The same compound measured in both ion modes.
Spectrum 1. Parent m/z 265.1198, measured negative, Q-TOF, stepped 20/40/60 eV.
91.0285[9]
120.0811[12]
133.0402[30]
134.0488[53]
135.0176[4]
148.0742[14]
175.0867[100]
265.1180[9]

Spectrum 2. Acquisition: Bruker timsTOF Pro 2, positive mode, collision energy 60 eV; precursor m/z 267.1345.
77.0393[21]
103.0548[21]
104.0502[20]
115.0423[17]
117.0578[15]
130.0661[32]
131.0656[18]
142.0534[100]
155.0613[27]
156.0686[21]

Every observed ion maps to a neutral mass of 266.1271 from 265.1198 as [M-H]-, 266.1272 from 267.1345 as [M+H]+.
What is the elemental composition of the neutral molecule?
C13H18N2O4
Annotate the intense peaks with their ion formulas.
from the [M-H]- precursor, 175.0867 C10H11N2O-; 134.0488 C7H6N2O-; 133.0402 C7H5N2O-; 91.0285 C5H3N2-
Propose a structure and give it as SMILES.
CCOC1CC(O)(CNc2cccc(C(=O)O)n2)C1
Structure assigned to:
6-{[(3-ethoxy-1-hydroxycyclobutyl)methyl]amino}pyridine-2-carboxylic acid
